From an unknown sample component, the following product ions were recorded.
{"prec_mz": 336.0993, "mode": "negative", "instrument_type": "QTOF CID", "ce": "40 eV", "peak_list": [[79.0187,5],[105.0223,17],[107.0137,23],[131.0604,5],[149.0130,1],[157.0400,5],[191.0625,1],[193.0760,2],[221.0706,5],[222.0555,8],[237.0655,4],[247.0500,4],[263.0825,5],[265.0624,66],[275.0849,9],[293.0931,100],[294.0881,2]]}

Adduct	[M-H]-
Neutral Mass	337.1063
Precursor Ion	C18H14N3O4-
Formula	C18H15N3O4
Smiles	Cc1cc(-c2nnco2)ccc1NC(=O)c1ccc2c(c1)OCCO2
